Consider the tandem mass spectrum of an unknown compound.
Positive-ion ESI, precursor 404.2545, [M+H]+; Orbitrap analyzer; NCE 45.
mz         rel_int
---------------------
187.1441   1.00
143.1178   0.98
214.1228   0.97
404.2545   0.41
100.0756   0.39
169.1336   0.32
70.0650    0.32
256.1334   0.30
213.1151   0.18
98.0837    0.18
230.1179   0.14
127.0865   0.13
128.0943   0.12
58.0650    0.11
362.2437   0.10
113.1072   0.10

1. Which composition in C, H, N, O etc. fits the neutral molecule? C22H33N3O4
2. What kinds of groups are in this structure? ketone; alcohol; tertiary amine; benzene ring; indole; piperazine
3. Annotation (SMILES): CCn1c(C)c(C(C)=O)c2cc(OCC(O)CN3CCN(CCO)CC3)ccc21
